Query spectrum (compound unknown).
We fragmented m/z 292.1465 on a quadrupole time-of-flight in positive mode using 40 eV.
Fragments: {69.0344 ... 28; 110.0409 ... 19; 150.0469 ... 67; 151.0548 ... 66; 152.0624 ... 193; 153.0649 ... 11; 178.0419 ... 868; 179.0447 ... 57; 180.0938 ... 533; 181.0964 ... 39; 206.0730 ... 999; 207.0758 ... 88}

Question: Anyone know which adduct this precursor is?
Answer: [M+H]+
Question: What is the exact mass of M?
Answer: 291.1383
Question: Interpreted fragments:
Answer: 206.0730 C10H9FN3O+, 180.0938 C9H11FN3+, 178.0419 C8H5FN3O+
Question: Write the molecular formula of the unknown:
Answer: C15H18FN3O2
Question: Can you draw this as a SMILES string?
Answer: CCn1c(NC(=O)C2CCOC2C)nc2cc(F)ccc21
